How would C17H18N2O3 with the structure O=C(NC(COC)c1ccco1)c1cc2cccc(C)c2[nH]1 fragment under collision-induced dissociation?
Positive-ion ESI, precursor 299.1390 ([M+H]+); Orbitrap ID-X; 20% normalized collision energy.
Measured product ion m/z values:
strong (>30%): 95.049 125.060
medium (5-30%): 93.033 97.065 158.060 175.087
weak (<5%): 65.038 79.054 132.081 199.086 231.113 250.086
